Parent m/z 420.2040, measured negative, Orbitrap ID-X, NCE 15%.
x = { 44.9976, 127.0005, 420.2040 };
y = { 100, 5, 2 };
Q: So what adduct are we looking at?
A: [M+HCOO]-
Q: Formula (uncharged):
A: C22H25N5O
Q: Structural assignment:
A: N#CCCCn1cc(C(=O)N2CCC(n3cncc3C)CC2)c2ccccc21
